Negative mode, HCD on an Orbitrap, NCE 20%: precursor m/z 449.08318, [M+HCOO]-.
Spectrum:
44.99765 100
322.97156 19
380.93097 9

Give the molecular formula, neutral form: C18H21BrN4O2
Groups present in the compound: amide, benzene ring, imidazole, aryl bromide
Give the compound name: N-{[5-(3-BROMOBENZOYL)-3-METHYL-3H,4H,5H,6H,7H-IMIDAZO[4,5-C]PYRIDIN-2-YL]METHYL}PROPANAMIDE
Connectivity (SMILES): C(=O)(CC)NCc1nc2c(n1C)CN(C(=O)c1cccc(Br)c1)CC2
